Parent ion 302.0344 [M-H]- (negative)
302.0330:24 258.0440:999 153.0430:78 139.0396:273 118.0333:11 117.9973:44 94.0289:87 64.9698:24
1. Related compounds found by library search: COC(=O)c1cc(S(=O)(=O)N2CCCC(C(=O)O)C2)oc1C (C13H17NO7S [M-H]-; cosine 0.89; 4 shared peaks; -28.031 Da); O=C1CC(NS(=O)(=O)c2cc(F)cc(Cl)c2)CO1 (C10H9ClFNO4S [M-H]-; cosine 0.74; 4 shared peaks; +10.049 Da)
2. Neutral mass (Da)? 303.0413
3. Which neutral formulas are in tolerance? C6H12Cl2FN7O2 (+1.1 ppm), C7H9F4N5O2S (+1.2 ppm), C11H13NO7S (+1.3 ppm), C8H12ClF2N3O5 (-5.5 ppm); 60 CHNOPSFCl formulas within 10 ppm
4. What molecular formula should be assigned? C11H13NO7S
5. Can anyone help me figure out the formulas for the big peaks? 258.0440 C10H12NO5S-, 139.0396 C7H7O3-, 117.9973 C3H4NO2S-
6. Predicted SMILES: COC(=O)c1cc(S(=O)(=O)N2CC(C(=O)O)C2)oc1C
7. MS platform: Bruker timsTOF Pro 2
8. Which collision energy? stepped 20/40/60 eV
9. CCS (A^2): 170.4
